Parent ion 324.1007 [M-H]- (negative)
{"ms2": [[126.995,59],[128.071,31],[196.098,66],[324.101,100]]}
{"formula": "C16H20ClNO4", "precursor_ion": "C16H19ClNO4-", "smiles": "CC1(C(=O)O)CCN(C(=O)CCCOc2ccccc2Cl)C1", "instrument": "Bruker timsTOF Pro 2", "collision_energy": "20 eV", "ccs": "176.2"}
